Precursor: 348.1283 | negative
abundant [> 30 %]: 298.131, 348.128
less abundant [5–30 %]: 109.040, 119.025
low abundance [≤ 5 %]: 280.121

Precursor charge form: [M-H]-
Formulas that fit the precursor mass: C19H19N5S (-1.5 ppm), C16H17F2N5O2 (+1.6 ppm), C13H18F3N5O3 (-1.7 ppm); 65 CHNOPSFCl formulas within 10 ppm
MolecularFormula: C16H17F2N5O2
Give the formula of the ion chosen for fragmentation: C16H16F2N5O2-
Assigned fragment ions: 298.131 C15H16N5O2-; 119.025 C6H3N2O-; 109.040 C5H5N2O-
What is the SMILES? O=C(Nc1ncccc1OC(F)F)C1CCN(c2cnccn2)CC1
Instrument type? Bruker timsTOF Pro 2
CE: 20 eV
CCS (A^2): 179.2
